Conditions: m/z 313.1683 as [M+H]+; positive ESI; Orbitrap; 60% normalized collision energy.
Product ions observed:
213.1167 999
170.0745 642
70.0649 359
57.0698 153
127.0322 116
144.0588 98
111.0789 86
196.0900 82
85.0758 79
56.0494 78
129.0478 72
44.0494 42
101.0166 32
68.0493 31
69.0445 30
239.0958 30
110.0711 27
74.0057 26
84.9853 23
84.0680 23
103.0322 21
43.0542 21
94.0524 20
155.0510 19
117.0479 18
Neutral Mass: 312.1620
Neutral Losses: C5H8O2 (C5H8O2 (Boc group as isobutene + CO2)) to 213.1167
Diagnostic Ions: 57.0698 = butyl cation
Formula: C14H24N4O2S
Groups: aniline nitrogen; carbamate; piperazine
Smiles: CC(C)c1nnc(N2CCN(C(=O)OC(C)(C)C)CC2)s1
Name: tert-butyl 4-[5-(propan-2-yl)-1,3,4-thiadiazol-2-yl]piperazine-1-carboxylate
